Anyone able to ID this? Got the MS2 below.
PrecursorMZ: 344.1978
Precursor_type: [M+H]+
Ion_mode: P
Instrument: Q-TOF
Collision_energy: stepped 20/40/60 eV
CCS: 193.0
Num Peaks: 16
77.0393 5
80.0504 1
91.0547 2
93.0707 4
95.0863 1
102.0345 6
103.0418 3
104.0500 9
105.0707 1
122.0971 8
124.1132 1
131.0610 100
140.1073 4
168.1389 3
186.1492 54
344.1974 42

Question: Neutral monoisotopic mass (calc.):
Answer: 343.1896
Question: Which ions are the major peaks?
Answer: 186.1492 C10H20NO2+, 131.0610 C8H7N2+, 122.0971 C8H12N+, 104.0500 C7H6N+, 102.0345 C7H4N+
Question: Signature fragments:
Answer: 77.0393 = phenyl
Question: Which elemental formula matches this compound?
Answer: C19H25N3O3
Question: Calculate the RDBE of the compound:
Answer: 9
Question: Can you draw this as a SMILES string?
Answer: CCOC1CC(O)C12CCN(C(=O)CNc1ccc(C#N)cc1)CC2
Question: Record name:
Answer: 4-[(2-{1-ethoxy-3-hydroxy-7-azaspiro[3.5]nonan-7-yl}-2-oxoethyl)amino]benzonitrile
